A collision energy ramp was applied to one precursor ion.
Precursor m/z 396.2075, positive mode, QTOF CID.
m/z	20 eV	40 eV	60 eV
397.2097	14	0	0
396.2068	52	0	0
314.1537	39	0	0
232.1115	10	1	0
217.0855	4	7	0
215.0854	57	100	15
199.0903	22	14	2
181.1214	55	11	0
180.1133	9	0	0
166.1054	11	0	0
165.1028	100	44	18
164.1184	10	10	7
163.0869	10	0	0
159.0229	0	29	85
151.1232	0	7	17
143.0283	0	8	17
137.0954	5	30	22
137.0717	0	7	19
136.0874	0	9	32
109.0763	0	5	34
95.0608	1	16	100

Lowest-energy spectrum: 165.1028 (C9H13N2O+) on top. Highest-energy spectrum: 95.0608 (C5H7N2+) on top.
1. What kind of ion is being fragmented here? [M+H]+
2. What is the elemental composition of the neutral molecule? C18H29N5O3S
3. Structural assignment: C(C)(C)Cn1nc(C)c(S(=O)(=O)NC2CCCOC2c2cnn(C)c2)c1C
4. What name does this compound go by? 3,5-dimethyl-N-[(2R,3S)-2-(1-methyl-1H-pyrazol-4-yl)oxan-3-yl]-1-(2-methylpropyl)-1H-pyrazole-4-sulfonamide
